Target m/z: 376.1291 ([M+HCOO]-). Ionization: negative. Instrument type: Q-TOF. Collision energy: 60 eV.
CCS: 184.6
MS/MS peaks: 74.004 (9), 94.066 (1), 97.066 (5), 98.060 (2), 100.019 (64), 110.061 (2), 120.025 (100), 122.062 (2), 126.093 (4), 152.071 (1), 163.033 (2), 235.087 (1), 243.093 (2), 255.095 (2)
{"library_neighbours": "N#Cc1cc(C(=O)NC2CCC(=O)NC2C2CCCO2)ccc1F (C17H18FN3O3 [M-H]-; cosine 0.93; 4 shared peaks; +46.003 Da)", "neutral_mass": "331.1332", "candidate_formulas": "C10H23F2N5OS2 (-0.9 ppm), C10H15F2N9O2 (-2.4 ppm), C13H22F4NO2P (-4.6 ppm), C17H18FN3O3 (-7.0 ppm), C12H21F4N3OS (-9.8 ppm); 55 CHNOPSFCl formulas within 10 ppm", "formula": "C17H18FN3O3", "fragments": "120.025 C7H3FN-, 100.019 C7H2N-, 97.066 C6H9O-", "groups": "amide, nitrile, benzene ring, pyrrolidine, aryl fluoride", "smiles": "CNC(=O)C12CCOCC1CN(C(=O)c1ccc(F)c(C#N)c1)C2", "name": "(3aR,7aR)-2-(3-cyano-4-fluorobenzoyl)-N-methyl-octahydropyrano[3,4-c]pyrrole-7a-carboxamide"}
